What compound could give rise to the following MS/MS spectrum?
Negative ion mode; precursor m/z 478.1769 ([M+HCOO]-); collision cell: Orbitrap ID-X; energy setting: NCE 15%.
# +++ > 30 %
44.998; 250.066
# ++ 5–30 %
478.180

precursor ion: C21H28N5O6S-
formula: C20H27N5O4S
rdbe: 10
smiles: C1CC(C(N)=O)CCN1C(=O)CCn1cnc2cc(S(=O)(=O)N3CCCC3)ccc21
name: 1-{3-[5-(PYRROLIDINE-1-SULFONYL)-1H-1,3-BENZODIAZOL-1-YL]PROPANOYL}PIPERIDINE-4-CARBOXAMIDE
